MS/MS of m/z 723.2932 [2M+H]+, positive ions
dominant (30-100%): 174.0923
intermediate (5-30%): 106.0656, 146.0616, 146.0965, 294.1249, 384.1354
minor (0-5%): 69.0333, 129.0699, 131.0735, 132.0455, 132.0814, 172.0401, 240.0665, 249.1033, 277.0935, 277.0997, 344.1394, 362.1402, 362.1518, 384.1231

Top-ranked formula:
C21H19N3O3
Any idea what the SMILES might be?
O=C(NCc1cccc(NC(=O)C2CC2)c1)c1cc2ccccc2c(=O)[nH]1
Compound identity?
N-[(3-cyclopropaneamidophenyl)methyl]-1-oxo-1,2-dihydroisoquinoline-3-carboxamide
Instrument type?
Bruker timsTOF Pro 2
Collision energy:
60 eV
Collision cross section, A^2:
250.8
